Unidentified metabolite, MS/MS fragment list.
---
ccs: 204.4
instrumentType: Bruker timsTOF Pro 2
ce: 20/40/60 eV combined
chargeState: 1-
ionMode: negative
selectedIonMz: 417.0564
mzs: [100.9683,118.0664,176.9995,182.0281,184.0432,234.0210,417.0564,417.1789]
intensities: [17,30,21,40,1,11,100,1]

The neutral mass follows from [M-H]- as 417.0564 + 1.0073 = 418.0637 Da.
Taking C17H17F3N2O3S2 from the 299 candidates at 10 ppm (+1.0 ppm error, RDBE 9).
Interpreting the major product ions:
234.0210 C9H7F3NOS-, loss of C8H9NO2S
182.0281 C8H8NO2S-, loss of C9H8F3NOS
118.0664 C8H8N-, loss of C9H8F3NO3S2
100.9683 CF3S-, loss of C16H16N2O3S
Each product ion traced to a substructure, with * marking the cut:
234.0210 *N(C)C(=O)c1ccc(SC(F)(F)F)cc1
182.0281 *C(C)c1ccc(S(N)(=O)=O)cc1
100.9683 *SC(F)(F)F
Compound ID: N-methyl-N-[1-(4-sulfamoylphenyl)ethyl]-4-[(trifluoromethyl)sulfanyl]benzamide; molecular formula C17H17F3N2O3S2; SMILES CC(c1ccc(S(N)(=O)=O)cc1)N(C)C(=O)c1ccc(SC(F)(F)F)cc1
